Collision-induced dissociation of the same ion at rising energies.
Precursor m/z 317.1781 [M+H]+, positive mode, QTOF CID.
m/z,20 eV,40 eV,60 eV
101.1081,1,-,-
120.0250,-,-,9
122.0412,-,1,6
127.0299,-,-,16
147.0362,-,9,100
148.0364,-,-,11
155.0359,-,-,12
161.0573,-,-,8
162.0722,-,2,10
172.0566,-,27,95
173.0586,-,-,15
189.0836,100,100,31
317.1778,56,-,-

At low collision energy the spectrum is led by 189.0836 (C11H10FN2+); at high energy, 147.0362 (C8H4FN2+) takes over.
1. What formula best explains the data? C17H21FN4O
2. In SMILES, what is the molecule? CN1CCN(C(=O)C2CCCN2c2cccc(F)c2C#N)CC1
